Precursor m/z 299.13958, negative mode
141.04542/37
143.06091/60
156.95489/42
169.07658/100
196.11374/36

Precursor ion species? [M-H]-
Predicted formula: C17H20N2O3
For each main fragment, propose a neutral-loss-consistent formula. 169.07658 C11H9N2-, 143.06091 C9H7N2-, 141.04542 C9H5N2-
Connectivity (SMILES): COC1CCC(C(=O)O)(n2cc(-c3ccccc3)cn2)CC1
Instrument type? Orbitrap ID-X
Collision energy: 60% (normalized)
